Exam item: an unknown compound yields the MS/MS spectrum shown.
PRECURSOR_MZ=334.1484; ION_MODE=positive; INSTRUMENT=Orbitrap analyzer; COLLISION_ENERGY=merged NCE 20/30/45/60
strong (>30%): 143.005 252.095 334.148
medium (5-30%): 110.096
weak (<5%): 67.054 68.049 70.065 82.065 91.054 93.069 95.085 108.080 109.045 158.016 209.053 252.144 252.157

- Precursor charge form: [M+H]+
- Elemental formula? C18H21ClFN3
- Suggested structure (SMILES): Cc1cnn(C2CC3CCC(C2)N3Cc2c(F)cccc2Cl)c1
